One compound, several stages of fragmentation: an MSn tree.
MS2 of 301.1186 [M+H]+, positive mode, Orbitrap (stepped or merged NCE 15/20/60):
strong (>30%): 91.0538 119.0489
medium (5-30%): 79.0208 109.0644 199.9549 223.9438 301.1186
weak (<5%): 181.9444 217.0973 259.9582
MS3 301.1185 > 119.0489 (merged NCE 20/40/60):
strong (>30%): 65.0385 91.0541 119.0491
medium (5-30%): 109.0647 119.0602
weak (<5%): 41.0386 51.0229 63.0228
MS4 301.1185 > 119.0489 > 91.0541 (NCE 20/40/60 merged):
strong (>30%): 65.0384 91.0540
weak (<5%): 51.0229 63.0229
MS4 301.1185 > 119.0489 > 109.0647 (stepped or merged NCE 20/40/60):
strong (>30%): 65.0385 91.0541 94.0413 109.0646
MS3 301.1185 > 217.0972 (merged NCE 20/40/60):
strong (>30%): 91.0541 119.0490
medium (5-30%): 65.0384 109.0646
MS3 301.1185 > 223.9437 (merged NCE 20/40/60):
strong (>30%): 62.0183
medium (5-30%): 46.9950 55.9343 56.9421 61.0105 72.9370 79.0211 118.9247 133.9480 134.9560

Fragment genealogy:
C16H17N2O4+ -(C8H10N2O3)-> C8H7O+ -(CO)-> C7H7+
formula	C16H16N2O4
smiles	CC(=NNC(=O)c1cccc(C)c1)c1c(O)cc(C)oc1=O
